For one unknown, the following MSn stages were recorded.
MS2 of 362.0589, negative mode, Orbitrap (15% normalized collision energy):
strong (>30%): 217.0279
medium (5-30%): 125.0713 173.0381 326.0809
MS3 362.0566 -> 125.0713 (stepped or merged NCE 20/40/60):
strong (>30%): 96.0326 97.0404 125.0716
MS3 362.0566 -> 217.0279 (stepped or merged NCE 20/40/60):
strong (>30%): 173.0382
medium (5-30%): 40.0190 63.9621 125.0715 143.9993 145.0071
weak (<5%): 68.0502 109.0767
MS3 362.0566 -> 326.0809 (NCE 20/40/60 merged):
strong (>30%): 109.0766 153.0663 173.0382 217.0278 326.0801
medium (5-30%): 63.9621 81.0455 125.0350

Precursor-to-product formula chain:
C13H17ClN3O5S- -(C7H8ClNO4S)-> C6H9N2O-
C13H17ClN3O5S- -(ClH)-> C13H16N3O5S-
Question: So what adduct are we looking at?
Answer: [M+Cl]-
Question: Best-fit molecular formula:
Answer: C13H17N3O5S
Question: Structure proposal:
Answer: CCN1C=C(C(=O)OCc2c(C)noc2C)C(C)=NS1(=O)=O
Question: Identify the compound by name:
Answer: (3,5-DIMETHYL-4-ISOXAZOLYL)METHYL 2-ETHYL-5-METHYL-2H-1,2,6-THIADIAZINE-4-CARBOXYLATE 1,1-DIOXIDE
